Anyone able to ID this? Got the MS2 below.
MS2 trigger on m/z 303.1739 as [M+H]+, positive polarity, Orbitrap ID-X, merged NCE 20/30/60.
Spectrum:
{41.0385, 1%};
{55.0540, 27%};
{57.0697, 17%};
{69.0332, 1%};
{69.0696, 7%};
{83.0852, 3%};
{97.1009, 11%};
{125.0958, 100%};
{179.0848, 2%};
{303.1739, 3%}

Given [M+H]+, one obtains M = 303.1739 - 1.0073 = 302.1666 Da.
A 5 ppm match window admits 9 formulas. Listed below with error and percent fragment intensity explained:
C12H20F2N6O -0.1 ppm, 100%
C14H26N2O3S +0.7 ppm, 100%
C22H22O -1.5 ppm, 100%
Fragments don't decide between C14H26N2O3S and C22H22O here. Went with C14H26N2O3S (+0.7 ppm, RDBE 3).
Annotated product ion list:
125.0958 C8H13O+, loss of C6H14N2O2S
97.1009 C7H13+, loss of C7H14N2O3S
83.0852 C6H11+, loss of C8H16N2O3S
69.0696 C5H9+, loss of C9H18N2O3S
57.0697 C4H9+, loss of C10H18N2O3S; butyl cation
55.0540 C4H7+, loss of C10H20N2O3S
Fragment-to-structure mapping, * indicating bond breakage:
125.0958 *C(=O)C1C(C)(C)C1(C)C
97.1009 *C1C(C)(C)C1(C)C
Our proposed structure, O=S(C)(=O)N1CCC(CNC(=O)C2C(C)(C)C2(C)C)C1, matches the formula C14H26N2O3S.
